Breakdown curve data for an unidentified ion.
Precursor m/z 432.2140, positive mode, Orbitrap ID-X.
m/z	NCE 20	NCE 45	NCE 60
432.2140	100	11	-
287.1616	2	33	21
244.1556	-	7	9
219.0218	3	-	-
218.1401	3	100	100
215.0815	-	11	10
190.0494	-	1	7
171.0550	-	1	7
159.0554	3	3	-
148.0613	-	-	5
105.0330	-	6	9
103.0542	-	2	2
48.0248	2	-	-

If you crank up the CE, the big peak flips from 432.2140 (C23H26N7O2+) to 218.1401 (C11H16N5+).
adduct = [M+H]+
fragments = 287.1616 C14H19N6O+, 218.1401 C11H16N5+, 215.0815 C12H11N2O2+
formula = C23H25N7O2
smiles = c1ccccc1-c1cc(C(=O)NCCn2ncc3c(N4CCCCCC4)ncnc32)no1
